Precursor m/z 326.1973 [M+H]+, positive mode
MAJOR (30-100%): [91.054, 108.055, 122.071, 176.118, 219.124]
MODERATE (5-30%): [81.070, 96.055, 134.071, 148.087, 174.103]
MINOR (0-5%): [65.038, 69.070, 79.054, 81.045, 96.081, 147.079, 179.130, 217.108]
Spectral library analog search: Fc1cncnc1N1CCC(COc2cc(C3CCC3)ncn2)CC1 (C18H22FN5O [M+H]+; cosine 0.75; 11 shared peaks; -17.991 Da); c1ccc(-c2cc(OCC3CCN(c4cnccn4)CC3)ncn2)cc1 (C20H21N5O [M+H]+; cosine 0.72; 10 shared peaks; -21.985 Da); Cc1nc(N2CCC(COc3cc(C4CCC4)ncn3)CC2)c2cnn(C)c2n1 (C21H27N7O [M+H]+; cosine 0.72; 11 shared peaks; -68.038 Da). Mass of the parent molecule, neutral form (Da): 325.1903. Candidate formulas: C18H31NS2 (+0.7 ppm), C18H23N5O (-0.7 ppm), C10H25ClFN9 (-1.6 ppm), C13H23F4N5 (+3.3 ppm); 10 CHNOPSFCl formulas within 5 ppm. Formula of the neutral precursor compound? C18H23N5O. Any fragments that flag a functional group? 91.054 = benzyl/tropylium. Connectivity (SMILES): O=C(NCc1ccccc1)NCC1CCN(c2ncccn2)CC1. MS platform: Orbitrap ID-X. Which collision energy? 60% (normalized).
